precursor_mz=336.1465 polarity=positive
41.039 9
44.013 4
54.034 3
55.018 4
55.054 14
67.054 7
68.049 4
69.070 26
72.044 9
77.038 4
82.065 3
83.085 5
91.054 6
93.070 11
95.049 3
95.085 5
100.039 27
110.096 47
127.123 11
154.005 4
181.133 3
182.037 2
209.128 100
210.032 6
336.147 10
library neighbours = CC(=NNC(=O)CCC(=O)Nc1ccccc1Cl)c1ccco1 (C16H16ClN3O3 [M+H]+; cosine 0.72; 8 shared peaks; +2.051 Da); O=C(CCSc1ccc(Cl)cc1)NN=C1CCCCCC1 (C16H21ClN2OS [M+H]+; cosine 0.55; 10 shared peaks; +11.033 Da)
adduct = [M+H]+
neutral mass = 335.1401
formula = C17H22ClN3O2
precursor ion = C17H23ClN3O2+
fragments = 209.128 C11H17N2O2+, 110.096 C7H12N+, 100.039 C4H6NO2+, 69.070 C5H9+, 55.054 C4H7+
groups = amide; benzene ring; aryl chloride
smiles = CCC1CCCC1=NNC(=O)CCC(=O)Nc1ccccc1Cl
instrument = Orbitrap ID-X, MSn scans merged into one pseudo-MS2
collision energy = NCE 15/20/40/60 merged
